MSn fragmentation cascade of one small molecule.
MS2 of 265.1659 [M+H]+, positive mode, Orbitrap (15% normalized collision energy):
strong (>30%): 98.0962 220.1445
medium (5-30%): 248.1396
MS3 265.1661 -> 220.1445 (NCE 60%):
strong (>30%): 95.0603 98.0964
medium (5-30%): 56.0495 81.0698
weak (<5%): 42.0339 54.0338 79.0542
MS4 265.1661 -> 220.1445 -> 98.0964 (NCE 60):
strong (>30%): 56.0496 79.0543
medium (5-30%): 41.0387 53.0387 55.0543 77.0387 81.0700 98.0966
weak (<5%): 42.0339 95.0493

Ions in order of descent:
C13H21N4O2+ -(CH3NO)-> C12H18N3O+ -(C6H6N2O)-> C6H12N+
Formula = C13H20N4O2
Smiles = Cn1cc(CC(=O)NC2(C(N)=O)CCCCC2)cn1
